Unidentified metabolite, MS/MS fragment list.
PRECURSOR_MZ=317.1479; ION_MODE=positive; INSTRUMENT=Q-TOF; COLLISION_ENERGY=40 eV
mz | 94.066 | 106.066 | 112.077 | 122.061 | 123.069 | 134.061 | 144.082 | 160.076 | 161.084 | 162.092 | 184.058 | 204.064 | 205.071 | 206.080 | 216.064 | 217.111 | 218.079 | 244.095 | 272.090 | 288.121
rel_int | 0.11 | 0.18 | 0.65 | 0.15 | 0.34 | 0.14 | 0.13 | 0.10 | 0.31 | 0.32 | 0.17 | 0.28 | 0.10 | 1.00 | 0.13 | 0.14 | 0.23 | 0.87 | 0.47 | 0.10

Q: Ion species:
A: [M+H]+
Q: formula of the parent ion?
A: C15H20F3N2O2+
Q: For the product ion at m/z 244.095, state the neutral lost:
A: C3H7NO
Q: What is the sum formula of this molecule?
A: C15H19F3N2O2
Q: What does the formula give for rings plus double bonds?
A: 6
Q: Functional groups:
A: lactam, aniline nitrogen, benzene ring, trifluoromethyl
Q: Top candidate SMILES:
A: Cc1ccc(NC2CCNC(=O)CC2)c(OCC(F)(F)F)c1
